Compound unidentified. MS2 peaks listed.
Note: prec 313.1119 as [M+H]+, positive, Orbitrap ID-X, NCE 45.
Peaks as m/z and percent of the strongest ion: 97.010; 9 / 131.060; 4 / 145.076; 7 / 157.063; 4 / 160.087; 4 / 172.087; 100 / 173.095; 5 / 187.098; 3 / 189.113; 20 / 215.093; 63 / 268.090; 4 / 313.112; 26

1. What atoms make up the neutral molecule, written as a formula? C16H16N4OS
2. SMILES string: Cn1cc(-c2cncc(CNC(=O)Cc3ccsc3)c2)cn1
